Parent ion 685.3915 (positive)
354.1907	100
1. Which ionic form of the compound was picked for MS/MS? [2M+Na]+
2. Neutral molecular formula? C17H25N5O2
3. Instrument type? Bruker timsTOF Pro 2
4. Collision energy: 40 eV
5. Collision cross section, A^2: 269.4
